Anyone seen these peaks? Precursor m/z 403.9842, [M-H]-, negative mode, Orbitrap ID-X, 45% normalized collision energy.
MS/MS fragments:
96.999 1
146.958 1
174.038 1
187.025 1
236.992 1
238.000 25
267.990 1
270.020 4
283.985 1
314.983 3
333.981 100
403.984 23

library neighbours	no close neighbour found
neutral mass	404.9928
formula	C13H9F6NO3S2
precursor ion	C13H8F6NO3S2-
fragments	238.000 C10H8NO2S2-
class	Benzenoids > Benzene and substituted derivatives > Sulfanilides
smiles	FC(F)(F)C(O)(c1ccc(NS(=O)(=O)c2cccs2)cc1)C(F)(F)F
